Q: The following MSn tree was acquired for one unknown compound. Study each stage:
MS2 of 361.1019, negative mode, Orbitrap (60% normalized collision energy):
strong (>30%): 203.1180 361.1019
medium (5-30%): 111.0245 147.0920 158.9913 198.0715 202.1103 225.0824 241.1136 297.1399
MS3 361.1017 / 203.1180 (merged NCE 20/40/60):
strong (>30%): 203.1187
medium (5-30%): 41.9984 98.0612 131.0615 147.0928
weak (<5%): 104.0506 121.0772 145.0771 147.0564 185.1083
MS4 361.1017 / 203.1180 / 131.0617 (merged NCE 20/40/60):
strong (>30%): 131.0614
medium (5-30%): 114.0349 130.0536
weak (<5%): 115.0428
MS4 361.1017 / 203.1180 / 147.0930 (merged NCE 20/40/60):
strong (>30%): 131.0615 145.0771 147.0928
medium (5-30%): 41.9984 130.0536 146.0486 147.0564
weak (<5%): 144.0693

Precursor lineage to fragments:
C18H18FN2O3S-, minus C6H3FO2S gives C12H15N2O-, minus C4H8O gives C8H7N2-
C18H18FN2O3S-, minus C6H3FO2S gives C12H15N2O-, minus C3H4O gives C9H11N2-
{"adduct": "[M-H]-", "formula": "C18H19FN2O3S", "smiles": "Cc1ccc(NS(=O)(=O)c2ccc(F)cc2)cc1N1CCCCC1=O"}
